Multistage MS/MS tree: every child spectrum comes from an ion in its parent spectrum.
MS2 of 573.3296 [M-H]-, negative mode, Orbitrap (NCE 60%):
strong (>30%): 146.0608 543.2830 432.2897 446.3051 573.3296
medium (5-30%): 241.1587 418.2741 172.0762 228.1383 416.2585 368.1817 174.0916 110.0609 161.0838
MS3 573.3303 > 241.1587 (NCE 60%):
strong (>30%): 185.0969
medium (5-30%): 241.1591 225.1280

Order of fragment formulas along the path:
C33H44F3N2O3- -(C16H23F3N2O2)-> C17H21O-
Give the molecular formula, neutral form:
C33H45F3N2O3
Exam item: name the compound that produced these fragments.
CDDO-dhTFEA
Structure, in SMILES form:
C1CC(C)(C)CC2C3C(=O)CC4C5(C)C=C(C#N)C(=O)C(C)(C)C5CCC4(C)C3(C)CCC12C(=O)NCC(F)(F)F
